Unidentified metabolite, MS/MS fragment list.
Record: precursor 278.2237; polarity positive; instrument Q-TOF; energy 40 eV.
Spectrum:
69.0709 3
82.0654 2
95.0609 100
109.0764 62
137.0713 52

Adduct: [M+H]+
Formula: C16H27N3O
Smiles: CC(C1CCCCC1)N(C)C(=O)CCc1ccn(C)n1
